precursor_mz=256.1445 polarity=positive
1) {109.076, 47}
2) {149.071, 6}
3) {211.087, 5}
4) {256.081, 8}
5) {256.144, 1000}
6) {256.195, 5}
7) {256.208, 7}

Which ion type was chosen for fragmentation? [M+H]+
Neutral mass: 255.1372
Write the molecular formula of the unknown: C15H17N3O
Major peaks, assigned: 109.076 C6H9N2+
Which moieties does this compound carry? amide, benzene ring, imidazole
Structure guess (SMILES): Cc1ccccc1NC(=O)Cn1ccnc1C1CC1
Instrument: Orbitrap ID-X
Collision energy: 20% (normalized)
